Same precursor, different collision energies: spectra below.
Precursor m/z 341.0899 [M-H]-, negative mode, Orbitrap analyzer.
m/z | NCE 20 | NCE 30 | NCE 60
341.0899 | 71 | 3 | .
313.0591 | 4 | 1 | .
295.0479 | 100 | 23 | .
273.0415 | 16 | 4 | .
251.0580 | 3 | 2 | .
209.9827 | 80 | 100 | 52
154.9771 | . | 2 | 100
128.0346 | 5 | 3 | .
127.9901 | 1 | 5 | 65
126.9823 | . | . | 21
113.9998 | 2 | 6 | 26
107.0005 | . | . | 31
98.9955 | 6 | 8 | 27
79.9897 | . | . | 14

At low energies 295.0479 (C13H12ClN2O4-) dominates the spectrum; 154.9771 (C6H2ClNO2-) does so at high energies.
FRAGMENTS: 295.0479 C13H12ClN2O4-; 209.9827 C8H3ClN2O3-; 154.9771 C6H2ClNO2-; 127.9901 C5H3ClNO-; 126.9823 C5H2ClNO-
FORMULA: C15H19ClN2O5
SMILES: CCOC(=O)CNC(=O)c1cnc(OC2CCOCC2)c(Cl)c1
